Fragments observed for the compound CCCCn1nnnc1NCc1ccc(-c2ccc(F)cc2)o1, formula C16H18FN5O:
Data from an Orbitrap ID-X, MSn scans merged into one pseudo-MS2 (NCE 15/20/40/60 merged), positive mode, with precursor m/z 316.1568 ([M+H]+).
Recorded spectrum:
peak 51.023 I=4
peak 74.015 I=3
peak 75.023 I=10
peak 79.018 I=2
peak 96.037 I=2
peak 113.040 I=8
peak 120.037 I=5
peak 123.024 I=18
peak 123.035 I=14
peak 126.046 I=5
peak 127.054 I=5
peak 145.065 I=11
peak 146.052 I=31
peak 147.060 I=9
peak 155.060 I=15
peak 175.055 I=100
